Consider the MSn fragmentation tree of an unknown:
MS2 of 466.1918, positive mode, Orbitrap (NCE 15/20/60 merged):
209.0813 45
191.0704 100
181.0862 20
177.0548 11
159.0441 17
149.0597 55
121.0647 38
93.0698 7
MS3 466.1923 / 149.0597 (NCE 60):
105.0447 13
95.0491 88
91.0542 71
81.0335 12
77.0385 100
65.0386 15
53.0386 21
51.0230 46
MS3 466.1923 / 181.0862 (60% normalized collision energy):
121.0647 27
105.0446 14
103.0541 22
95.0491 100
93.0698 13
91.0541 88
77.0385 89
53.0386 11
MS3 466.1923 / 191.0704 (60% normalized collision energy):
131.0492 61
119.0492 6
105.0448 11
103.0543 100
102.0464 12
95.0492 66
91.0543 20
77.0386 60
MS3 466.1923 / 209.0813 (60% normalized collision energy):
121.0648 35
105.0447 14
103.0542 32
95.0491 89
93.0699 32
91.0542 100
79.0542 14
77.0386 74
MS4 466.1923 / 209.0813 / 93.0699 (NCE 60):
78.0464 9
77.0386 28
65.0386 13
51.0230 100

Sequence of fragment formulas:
C19H32NO12+, minus C10H23NO10 gives C9H9O2+
C19H32NO12+, minus C9H19NO9 gives C10H13O3+
C19H32NO12+, minus C8H21NO9 gives C11H11O3+
C19H32NO12+, minus C8H19NO8 gives C11H13O4+, minus C4H4O4 gives C7H9+
{"adduct": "[M+NH4]+", "formula": "C19H28O12", "class": "Lipids and lipid-like molecules > Prenol lipids > Terpene glycosides", "np_class": "Terpenoids > Monoterpenoids", "smiles": "COC(=O)C1=COC(OC2OC(CO)C(O)C(O)C2O)C2C1C(O)CC2(C)OC(C)=O", "name": "8-O-Acetyl shanzhiside methyl ester"}
